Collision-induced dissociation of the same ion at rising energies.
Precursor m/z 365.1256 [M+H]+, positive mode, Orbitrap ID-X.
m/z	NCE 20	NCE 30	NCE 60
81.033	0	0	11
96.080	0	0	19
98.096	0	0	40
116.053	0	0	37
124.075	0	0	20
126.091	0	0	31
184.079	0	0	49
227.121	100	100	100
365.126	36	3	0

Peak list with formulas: 227.121 C11H19N2OS+; 184.079 C9H14NOS+; 126.091 C7H12NO+; 124.075 C7H10NO+; 116.053 C5H10NS+; 98.096 C6H12N+; 96.080 C6H10N+; 81.033 C5H5O+. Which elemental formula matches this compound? C14H19F3N4O2S. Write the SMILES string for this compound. O=C(C1CCCN(Cc2nnc(C(F)(F)F)o2)C1)N1CCSCC1.
